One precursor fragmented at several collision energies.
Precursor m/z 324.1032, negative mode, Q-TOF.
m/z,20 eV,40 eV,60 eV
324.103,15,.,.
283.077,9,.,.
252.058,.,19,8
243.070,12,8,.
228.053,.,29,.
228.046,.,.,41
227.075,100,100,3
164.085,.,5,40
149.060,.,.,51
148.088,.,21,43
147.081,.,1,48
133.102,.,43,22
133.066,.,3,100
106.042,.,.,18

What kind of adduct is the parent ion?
[M-H]-
Can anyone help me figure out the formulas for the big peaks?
227.075 C11H15O3S-; 147.081 C10H11O-; 133.102 C10H13-
Molecular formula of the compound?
C14H19N3O4S
Suggested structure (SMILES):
COc1cc(C(C)C)c(S(=O)(=O)Nc2nonc2C)cc1C
Compound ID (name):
4-methoxy-5-methyl-N-(4-methyl-1,2,5-oxadiazol-3-yl)-2-(propan-2-yl)benzene-1-sulfonamide
